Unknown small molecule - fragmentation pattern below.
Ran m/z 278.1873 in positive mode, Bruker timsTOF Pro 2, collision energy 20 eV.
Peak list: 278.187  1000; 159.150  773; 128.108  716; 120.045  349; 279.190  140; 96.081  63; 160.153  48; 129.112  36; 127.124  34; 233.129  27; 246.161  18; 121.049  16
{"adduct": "[M+H]+", "formula": "C15H23N3O2", "smiles": "COC1CC(CN(C)C(=O)Cc2cccnc2)N(C)C1"}
